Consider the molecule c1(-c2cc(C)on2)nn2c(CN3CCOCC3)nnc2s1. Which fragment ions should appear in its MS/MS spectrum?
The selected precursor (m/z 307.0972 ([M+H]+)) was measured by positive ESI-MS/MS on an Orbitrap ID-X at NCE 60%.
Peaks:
100.075[100%] = C5H10NO+
70.065[10%] = C4H8N+
56.049[8%] = C3H6N+
72.080[4%] = C4H10N+
